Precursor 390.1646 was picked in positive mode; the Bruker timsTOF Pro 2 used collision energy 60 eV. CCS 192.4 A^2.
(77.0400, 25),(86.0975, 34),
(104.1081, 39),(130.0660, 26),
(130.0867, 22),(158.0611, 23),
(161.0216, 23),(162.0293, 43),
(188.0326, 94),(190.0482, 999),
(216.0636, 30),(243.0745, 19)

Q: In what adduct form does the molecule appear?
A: [M+H]+
Q: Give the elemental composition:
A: C17H22F3N3O4
Q: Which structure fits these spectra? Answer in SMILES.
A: CCC(CO)N(C)C(=O)NC1CCN(c2cccc(OC(F)(F)F)c2)C1=O
